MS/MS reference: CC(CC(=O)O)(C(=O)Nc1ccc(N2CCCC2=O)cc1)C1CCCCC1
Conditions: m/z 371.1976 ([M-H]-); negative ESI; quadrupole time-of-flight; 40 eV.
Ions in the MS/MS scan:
327.2075	35	C20H27N2O2-
270.1003	8	C15H14N2O3-
195.1028	9	C11H15O3-
175.0873	100	C10H11N2O-
151.1128	14	C10H15O-
112.0170	4	C5H4O3-
